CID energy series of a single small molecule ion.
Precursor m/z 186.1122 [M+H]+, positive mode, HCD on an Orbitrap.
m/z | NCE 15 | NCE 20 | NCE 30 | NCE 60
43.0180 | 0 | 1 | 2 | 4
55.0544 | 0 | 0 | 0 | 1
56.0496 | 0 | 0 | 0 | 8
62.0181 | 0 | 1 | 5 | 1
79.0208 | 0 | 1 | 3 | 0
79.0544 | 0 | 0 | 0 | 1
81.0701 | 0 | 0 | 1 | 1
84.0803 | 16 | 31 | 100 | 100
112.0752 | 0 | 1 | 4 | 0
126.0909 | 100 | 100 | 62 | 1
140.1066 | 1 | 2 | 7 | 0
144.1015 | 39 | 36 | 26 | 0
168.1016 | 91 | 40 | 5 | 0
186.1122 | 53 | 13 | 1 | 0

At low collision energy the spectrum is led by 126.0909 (C7H12NO+); at high energy, 84.0803 (C5H10N+) takes over.
fragments	168.1016 C9H14NO2+; 144.1015 C7H14NO2+; 126.0909 C7H12NO+; 84.0803 C5H10N+
formula	C9H15NO3
smiles	C(=O)(O)CC1CCCCN1C(C)=O
name	1-Acetyl-2-piperidineacetic Acid
